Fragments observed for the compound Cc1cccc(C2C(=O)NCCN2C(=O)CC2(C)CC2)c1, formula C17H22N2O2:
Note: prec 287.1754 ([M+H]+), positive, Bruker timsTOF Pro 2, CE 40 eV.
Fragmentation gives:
strong (>30%): 97.066 [C6H9O+] 119.086 120.081 [C8H10N+] 140.108 [C8H14NO+] 147.044 [C9H7O2+] 171.093 [C11H11N2+] 189.103 [C11H13N2O+] 199.087 [C12H11N2O+]
medium (5-30%): 69.069 [C5H9+] 91.055 [C7H7+] 93.070 [C7H9+] 96.081 [C6H10N+] 99.056 [C4H7N2O+] 105.070 [C8H9+] 119.049 [C8H7O+] 131.072 [C9H9N+] 146.097 [C10H12N+] 156.071 161.108 [C10H13N2+] 184.063 [C11H8N2O+]
Collision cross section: 171.0
